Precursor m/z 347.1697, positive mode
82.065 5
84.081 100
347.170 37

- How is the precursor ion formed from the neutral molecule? [M+H]+
- Determine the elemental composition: C15H21F3N4O2
- Product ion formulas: 84.081 C5H10N+, 82.065 C5H8N+
- Characteristic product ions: 84.081 = tetrahydropyridinium (piperidine type)
- Structure, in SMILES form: CN1CCCC1C(=O)N1CCCCC1c1nnc(CC(F)(F)F)o1
- Instrument: Bruker timsTOF Pro 2
- CE: stepped 20/40/60 eV
- Collision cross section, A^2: 178.3
